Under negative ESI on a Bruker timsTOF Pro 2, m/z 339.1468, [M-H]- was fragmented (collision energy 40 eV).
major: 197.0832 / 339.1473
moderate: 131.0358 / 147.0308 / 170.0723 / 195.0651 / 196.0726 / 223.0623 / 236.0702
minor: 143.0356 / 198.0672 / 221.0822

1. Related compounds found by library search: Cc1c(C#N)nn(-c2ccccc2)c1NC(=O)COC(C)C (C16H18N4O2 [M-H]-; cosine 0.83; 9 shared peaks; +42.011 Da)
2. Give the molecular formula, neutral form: C18H20N4O3
3. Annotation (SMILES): Cc1c(C#N)nn(-c2ccccc2)c1NC(=O)COCC1CCCO1
